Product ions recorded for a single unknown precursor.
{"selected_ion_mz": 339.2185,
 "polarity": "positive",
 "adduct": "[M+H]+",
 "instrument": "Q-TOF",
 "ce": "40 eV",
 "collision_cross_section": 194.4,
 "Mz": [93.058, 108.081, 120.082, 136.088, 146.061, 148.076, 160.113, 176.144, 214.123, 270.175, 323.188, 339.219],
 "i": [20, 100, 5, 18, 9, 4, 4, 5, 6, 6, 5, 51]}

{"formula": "C20H26N4O", "groups": "amide; benzene ring", "smiles": "Cn1nnc2c1CC(C(=O)N1CCc3cc(C(C)(C)C)ccc31)CC2"}
